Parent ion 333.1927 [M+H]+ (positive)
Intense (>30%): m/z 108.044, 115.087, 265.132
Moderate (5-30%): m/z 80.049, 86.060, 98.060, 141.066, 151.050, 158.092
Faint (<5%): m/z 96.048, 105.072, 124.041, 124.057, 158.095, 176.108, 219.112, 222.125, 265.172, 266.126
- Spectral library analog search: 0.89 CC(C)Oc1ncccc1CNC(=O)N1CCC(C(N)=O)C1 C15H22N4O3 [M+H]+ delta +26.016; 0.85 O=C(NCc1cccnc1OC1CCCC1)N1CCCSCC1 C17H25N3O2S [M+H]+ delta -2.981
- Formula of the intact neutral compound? C17H24N4O3
- Functional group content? amide, urea, pyridine, pyrrolidine
- Structure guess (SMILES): NC(=O)C1CCN(C(=O)NCc2cccnc2OC2CCCC2)C1
- Instrument: Bruker timsTOF Pro 2
- CE: 20/40/60 eV combined
- CCS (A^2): 259.1
